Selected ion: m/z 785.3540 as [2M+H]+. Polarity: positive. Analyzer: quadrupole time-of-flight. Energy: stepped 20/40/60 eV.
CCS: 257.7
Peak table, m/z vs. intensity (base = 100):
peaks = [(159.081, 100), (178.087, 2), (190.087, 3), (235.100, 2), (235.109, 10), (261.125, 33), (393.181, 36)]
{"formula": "C23H24N2O4", "fragments": "393.181 C23H25N2O4+; 261.125 C14H17N2O3+; 235.109 C12H15N2O3+; 159.081 C11H11O+", "groups": "amide, lactam, benzene ring, furan", "smiles": "Cc1c(C(C)NC(=O)COc2ccc(N3CCCC3=O)cc2)oc2ccccc12"}
